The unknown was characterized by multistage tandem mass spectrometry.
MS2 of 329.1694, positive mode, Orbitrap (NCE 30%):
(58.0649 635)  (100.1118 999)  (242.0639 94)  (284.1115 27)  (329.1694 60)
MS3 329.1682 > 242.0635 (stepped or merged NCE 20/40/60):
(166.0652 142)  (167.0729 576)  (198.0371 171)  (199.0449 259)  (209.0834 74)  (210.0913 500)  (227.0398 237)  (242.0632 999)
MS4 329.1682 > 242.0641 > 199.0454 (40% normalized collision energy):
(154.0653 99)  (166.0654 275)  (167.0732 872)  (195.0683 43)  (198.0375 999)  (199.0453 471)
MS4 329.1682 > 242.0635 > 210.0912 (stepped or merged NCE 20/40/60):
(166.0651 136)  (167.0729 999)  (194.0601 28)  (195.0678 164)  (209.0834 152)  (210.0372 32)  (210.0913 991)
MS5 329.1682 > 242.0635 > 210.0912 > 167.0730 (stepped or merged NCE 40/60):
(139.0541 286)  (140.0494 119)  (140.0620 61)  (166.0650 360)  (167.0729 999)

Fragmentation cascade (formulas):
C19H25N2OS+ -(C5H13N)-> C14H12NOS+ -(C2H3O)-> C12H9NS+
C19H25N2OS+ -(C5H13N)-> C14H12NOS+ -(S)-> C14H12NO+ -(C2H3O)-> C12H9N+
Q: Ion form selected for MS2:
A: [M+H]+
Q: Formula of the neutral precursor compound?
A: C19H24N2OS
Q: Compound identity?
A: Levomepromazine
Q: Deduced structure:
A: CN(C)CC(C)CN1c2ccccc2Sc2ccc(OC)cc21
